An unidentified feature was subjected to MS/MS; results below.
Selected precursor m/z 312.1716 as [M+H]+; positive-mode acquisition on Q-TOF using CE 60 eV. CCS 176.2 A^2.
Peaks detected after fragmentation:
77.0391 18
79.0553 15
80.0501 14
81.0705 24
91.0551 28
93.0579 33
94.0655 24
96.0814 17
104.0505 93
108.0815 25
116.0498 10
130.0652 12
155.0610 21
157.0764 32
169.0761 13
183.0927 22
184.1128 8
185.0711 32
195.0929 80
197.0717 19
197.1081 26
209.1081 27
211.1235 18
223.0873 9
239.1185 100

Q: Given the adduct [M+H]+, what is the neutral mass? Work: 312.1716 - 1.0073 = 311.1643 Da.
Considering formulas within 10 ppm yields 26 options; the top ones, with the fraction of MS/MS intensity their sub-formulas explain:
C9H23FN7O2P +2.7 ppm, 90%
C18H21N3O2 +3.0 ppm, 100%
C8H19F2N9O2 +4.3 ppm, 92%
C11H18FN9O +8.0 ppm, 91%
Consensus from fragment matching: C18H21N3O2 (+3.0 ppm error, RDBE 10).
Subformula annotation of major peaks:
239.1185 C15H15N2O+, loss of C3H7NO
209.1081 C14H13N2+, loss of C4H9NO2
197.1081 C13H13N2+, loss of C5H9NO2
197.0717 C12H9N2O+, loss of C6H13NO
195.0929 C13H11N2+, loss of C5H11NO2
185.0711 C11H9N2O+, loss of C7H13NO
183.0927 C12H11N2+, loss of C6H11NO2
157.0764 C10H9N2+, loss of C8H13NO2
155.0610 C10H7N2+, loss of C8H15NO2
Pieces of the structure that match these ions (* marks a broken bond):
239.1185 *C(=O)c1nc(-c2ccccc2)n2c1CCCCC2
209.1081 *c1nc(-c2ccccc2)n2c1CCCCC2
Structure: O=C(c1nc(-c2ccccc2)n2c1CCCCC2)N1CC(O)C1 (C18H21N3O2).
